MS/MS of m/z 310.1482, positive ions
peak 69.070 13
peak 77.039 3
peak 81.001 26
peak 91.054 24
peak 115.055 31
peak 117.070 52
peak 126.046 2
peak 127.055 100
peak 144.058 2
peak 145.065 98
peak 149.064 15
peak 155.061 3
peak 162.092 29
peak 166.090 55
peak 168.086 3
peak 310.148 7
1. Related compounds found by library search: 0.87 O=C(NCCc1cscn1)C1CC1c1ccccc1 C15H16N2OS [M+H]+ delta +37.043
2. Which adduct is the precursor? [M+H]+
3. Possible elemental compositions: C13H24FNO4S (-0.3 ppm), C16H23NO3S (+3.4 ppm), C12H23NO8 (-4.7 ppm), C13H21F2NO5 (+6.9 ppm); 24 CHNOPSFCl formulas within 10 ppm
4. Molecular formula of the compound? C16H23NO3S
5. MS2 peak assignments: 166.090 C6H16NO2S+; 145.065 C10H9O+; 127.055 C10H7+; 117.070 C9H9+; 115.055 C9H7+
6. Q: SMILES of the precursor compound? CC(C)(CCS(C)(=O)=O)NC(=O)C1CC1c1ccccc1
7. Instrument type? Bruker timsTOF Pro 2
8. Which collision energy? 20/40/60 eV combined
9. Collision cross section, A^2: 173.0
